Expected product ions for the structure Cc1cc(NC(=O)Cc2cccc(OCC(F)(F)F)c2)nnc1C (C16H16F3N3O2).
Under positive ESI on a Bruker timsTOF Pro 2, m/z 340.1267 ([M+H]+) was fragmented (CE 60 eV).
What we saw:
strong (>30%): 124.0877 189.0530
medium (5-30%): 80.0508 81.0580 91.0552 107.0499 107.0616
CCS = 173.6
